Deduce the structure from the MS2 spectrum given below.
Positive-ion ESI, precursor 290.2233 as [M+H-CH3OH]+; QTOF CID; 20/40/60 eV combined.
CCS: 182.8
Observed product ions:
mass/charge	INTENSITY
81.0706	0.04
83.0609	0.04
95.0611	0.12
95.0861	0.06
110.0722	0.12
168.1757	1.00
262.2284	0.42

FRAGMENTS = 262.2284 C16H28N3+, 168.1757 C11H22N+, 110.0722 C5H8N3+, 95.0861 C7H11+, 95.0611 C5H7N2+, 83.0609 C4H7N2+, 81.0706 C6H9+
NEUTRAL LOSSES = CO (carbon monoxide) to 262.2284
FORMULA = C18H31N3O2
RDBE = 5
SMILES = CCC(C)(C)C1CCC(NC(=O)C(OC)c2cnn(C)c2)CC1
